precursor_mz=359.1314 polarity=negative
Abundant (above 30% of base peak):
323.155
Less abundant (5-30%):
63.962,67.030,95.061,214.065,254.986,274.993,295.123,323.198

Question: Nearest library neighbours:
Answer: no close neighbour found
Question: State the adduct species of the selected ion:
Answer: [M+Cl]-
Question: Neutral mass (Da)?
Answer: 324.1620
Question: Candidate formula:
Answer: C15H24N4O2S
Question: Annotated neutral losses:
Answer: ClH (hydrogen chloride) to 323.155
Question: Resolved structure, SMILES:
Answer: O=S(=O)(NC1CCNC12CCC2)c1ccnn1CC1CCC1
Question: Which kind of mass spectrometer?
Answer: Orbitrap ID-X
Question: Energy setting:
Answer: stepped or merged NCE 15/20/60
